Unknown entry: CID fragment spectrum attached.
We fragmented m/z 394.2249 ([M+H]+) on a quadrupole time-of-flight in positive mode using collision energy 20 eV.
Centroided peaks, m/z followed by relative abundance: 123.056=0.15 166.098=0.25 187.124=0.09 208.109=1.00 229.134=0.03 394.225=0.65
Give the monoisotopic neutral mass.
393.2165
What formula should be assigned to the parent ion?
C22H28N5O2+
Q: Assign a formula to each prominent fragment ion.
208.109 C10H14N3O2+; 187.124 C12H15N2+; 166.098 C8H12N3O+; 123.056 C6H7N2O+
Peak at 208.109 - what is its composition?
C10H14N3O2+
Elemental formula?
C22H27N5O2
Determine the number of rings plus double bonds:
12
SMILES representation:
N1(C(=O)c2cc(C)n(C)n2)CCOCC1c1c(C)nn(Cc2ccccc2)c1C
